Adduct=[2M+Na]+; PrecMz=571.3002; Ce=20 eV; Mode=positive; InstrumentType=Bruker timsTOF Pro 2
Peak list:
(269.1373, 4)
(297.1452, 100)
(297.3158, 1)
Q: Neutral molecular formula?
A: C13H18N6O
Q: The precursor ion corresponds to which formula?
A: C26H36N12NaO2+
Q: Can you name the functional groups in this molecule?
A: alcohol, piperidine, pyrimidine
Q: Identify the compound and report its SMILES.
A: Cc1ccnc(N2CCCC(O)(Cn3ccnn3)C2)n1
